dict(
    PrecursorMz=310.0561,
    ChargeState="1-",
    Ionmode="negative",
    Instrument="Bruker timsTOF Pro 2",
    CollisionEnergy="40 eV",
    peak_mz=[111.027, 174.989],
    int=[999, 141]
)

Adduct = [M-H]-
Formula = C14H17NO3S2
Fragments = 174.989 C6H7O2S2-, 111.027 C6H7S-
Smiles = Cc1cc(S(=O)(=O)NC(CO)c2ccccc2)c(C)s1
